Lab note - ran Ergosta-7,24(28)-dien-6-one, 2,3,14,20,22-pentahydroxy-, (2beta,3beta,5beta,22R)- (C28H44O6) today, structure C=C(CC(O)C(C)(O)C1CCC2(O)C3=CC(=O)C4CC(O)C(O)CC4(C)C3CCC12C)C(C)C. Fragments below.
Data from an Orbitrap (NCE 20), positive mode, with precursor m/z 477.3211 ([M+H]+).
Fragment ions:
111.080 55 C7H11O+
119.085 55 C9H11+
121.101 72 C9H13+
139.112 46 C9H15O+
179.144 83 C12H19O+
219.139 100 C14H19O2+
357.205 56 C22H29O4+
